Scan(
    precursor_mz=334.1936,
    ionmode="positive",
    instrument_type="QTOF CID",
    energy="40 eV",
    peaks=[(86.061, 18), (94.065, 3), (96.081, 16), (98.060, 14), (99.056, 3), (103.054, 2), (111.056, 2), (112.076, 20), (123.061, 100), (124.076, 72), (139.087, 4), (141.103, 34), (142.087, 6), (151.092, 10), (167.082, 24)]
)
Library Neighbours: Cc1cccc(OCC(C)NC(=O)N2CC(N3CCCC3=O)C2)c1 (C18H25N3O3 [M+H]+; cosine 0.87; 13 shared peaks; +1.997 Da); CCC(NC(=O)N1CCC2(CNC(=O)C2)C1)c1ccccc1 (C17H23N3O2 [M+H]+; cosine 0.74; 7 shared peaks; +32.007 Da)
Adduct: [M+H]+
Formula: C18H24FN3O2
Fragments: 141.103 C7H13N2O+, 124.076 C7H10NO+, 123.061 C8H8F+
Groups: lactam, urea, benzene ring, aryl fluoride
Smiles: Cc1cc(F)ccc1CC(C)NC(=O)N1CC(N2CCCC2=O)C1
